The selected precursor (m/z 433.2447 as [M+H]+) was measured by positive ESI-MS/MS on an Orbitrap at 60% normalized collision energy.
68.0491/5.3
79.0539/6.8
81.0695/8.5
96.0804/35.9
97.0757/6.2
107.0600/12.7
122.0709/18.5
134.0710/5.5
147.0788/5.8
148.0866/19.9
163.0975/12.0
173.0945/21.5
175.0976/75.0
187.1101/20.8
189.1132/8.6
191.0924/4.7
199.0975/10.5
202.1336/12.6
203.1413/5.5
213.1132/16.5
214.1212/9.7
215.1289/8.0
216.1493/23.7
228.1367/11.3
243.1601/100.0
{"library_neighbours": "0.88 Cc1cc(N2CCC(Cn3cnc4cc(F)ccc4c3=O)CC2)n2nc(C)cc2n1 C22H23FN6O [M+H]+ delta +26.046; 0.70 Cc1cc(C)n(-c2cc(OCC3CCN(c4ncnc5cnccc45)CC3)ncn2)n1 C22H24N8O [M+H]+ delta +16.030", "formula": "C23H28N8O", "fragments": "243.1601 C14H19N4+; 187.1101 C11H13N3+; 175.0976 C9H11N4+; 173.0945 C10H11N3+; 96.0804 C6H10N+", "smiles": "Cc1cc(N2CCC(COc3cc(-n4nc(C)cc4C)ncn3)CC2)n2nc(C)cc2n1"}
